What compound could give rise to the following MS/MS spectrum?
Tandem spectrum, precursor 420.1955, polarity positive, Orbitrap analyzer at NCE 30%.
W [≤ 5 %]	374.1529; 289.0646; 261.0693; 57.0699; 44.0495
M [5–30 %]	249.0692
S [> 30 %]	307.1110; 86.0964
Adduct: [M+H]+
Neutral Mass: 419.1879
Precursor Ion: C21H30N3O4S+
Fragments: 307.1110 C15H19N2O3S+, 249.0692 C12H13N2O2S+, 86.0964 C5H12N+
Diagnostic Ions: 57.0699 = butyl cation
Formula: C21H29N3O4S
Rdbe: 9
Groups: ester, amide, secondary amine, pyridine, thiophene
Smiles: CCOC(=O)c1sc2nc3c(cc2c1NC(=O)CNCC(C)C)COC(C)(C)C3
